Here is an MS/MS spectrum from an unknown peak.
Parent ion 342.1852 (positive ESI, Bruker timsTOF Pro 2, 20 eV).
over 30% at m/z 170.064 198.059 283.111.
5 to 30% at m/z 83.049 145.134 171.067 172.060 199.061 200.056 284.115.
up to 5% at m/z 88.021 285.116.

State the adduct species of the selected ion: [M+H]+
Elemental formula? C16H27N3O3S
Predicted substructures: amide; thioether
2D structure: O=C(C1CCC1)N1CSCC1C(=O)N(CC)CC(=O)NC(C)C
